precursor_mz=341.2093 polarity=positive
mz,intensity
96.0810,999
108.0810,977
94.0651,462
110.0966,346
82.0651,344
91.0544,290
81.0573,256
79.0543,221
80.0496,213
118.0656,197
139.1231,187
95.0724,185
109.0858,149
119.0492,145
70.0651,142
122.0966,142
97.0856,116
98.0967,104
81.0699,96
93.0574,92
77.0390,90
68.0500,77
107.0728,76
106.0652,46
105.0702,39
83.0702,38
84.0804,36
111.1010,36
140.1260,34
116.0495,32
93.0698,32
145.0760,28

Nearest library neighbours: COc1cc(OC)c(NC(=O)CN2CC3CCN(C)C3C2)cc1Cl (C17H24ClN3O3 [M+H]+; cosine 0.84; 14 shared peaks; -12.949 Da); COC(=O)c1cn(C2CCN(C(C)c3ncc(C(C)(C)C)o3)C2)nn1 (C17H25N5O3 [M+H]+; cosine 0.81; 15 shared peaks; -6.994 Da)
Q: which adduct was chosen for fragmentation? [M+H]+
Neutral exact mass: 340.2012
Candidate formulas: C18H24N6O (+2.5 ppm), C16H34FO2PS (+5.6 ppm), C17H31F3OS (-8.1 ppm); 33 CHNOPSFCl formulas within 10 ppm
Q: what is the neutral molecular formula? C18H24N6O
Fragmentation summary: 110.0966 C7H12N+, 108.0810 C7H10N+, 96.0810 C6H10N+, 94.0651 C6H8N+, 91.0544 C7H7+, 82.0651 C5H8N+, 81.0573 C5H7N+, 79.0543 C6H7+
Precursor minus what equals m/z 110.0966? C11H13N5O
Compound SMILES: C12CN(C)CC1(C)CN(C(=O)Cn1nnc(-c3ccc(C)cc3)n1)C2
Which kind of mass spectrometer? Bruker timsTOF Pro 2
CE: 60 eV
Collision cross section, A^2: 185.7
